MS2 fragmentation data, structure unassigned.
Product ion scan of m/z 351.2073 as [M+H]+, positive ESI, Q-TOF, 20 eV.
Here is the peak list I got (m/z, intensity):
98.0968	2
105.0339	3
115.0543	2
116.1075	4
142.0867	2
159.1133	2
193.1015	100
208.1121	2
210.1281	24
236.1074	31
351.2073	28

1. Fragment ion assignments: 236.1074 C16H14NO+, 210.1281 C15H16N+, 193.1015 C15H13+, 116.1075 C6H14NO+
2. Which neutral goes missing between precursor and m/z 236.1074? C6H13NO
3. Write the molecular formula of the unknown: C22H26N2O2
4. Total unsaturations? 11
5. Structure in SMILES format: c1ccc2c(c1)CC(c1ccccc1)N(C(=O)NCCC1CCOC1)C2
